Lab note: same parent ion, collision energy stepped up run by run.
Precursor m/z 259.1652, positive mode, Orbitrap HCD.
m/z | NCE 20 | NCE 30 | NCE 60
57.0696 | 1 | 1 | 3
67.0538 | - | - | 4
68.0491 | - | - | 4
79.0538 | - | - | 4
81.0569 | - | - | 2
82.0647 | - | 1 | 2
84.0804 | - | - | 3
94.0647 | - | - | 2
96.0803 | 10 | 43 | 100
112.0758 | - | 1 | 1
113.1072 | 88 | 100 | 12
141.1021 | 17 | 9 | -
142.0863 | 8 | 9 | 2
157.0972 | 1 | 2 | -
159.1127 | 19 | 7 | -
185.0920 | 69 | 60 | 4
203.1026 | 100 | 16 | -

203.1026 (C8H15N2O4+) rules the low-energy spectrum, and 96.0803 (C6H10N+) rules the high-energy one.
{"adduct": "[M+H]+", "fragments": "203.1026 C8H15N2O4+; 185.0920 C8H13N2O3+; 159.1127 C7H15N2O2+; 141.1021 C7H13N2O+; 113.1072 C6H13N2+; 96.0803 C6H10N+", "formula": "C12H22N2O4", "smiles": "CC(C)(C)OC(=O)N1CCC(C(N)C(=O)O)CC1"}
